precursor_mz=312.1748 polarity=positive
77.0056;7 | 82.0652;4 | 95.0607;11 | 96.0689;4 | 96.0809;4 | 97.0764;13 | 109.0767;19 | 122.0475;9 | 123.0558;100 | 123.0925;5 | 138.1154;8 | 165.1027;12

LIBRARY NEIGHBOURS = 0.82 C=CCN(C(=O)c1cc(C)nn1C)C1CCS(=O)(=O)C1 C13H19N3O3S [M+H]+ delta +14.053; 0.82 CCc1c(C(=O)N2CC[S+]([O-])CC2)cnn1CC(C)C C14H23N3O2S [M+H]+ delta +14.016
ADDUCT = [M+H]+
FORMULA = C15H25N3O2S
SMILES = CCCn1nc(C)c(C(=O)N2CCS(=O)C(C)(C)C2)c1C
NAME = 4-(3,5-dimethyl-1-propyl-1H-pyrazole-4-carbonyl)-2,2-dimethyl-1lambda4-thiomorpholin-1-one
INSTRUMENT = Bruker timsTOF Pro 2
COLLISION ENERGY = 60 eV
CCS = 174.9
